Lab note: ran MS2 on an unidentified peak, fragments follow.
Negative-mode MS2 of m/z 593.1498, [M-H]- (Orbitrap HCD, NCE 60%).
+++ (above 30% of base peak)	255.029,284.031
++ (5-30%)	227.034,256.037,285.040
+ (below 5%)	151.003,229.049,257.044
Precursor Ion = C27H29O15-
Fragments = 285.040 C15H9O6-, 284.031 C15H8O6-, 256.037 C14H8O5-, 255.029 C14H7O5-, 151.003 C7H3O4-
Diagnostic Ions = 151.003 = flavonoid A-ring RDA ion (1,3A-)
Formula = C27H30O15
Class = Phenylpropanoids and polyketides > Flavonoids
Groups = phenol; alcohol; glycoside; benzene ring
Name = Kaempferol-3-O-glucosyl(1-2)rhamnoside
Smiles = CC1OC(Oc2c(-c3ccc(O)cc3)oc3cc(O)cc(O)c3c2=O)C(OC2OC(CO)C(O)C(O)C2O)C(O)C1O
Main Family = Ginkgoaceae
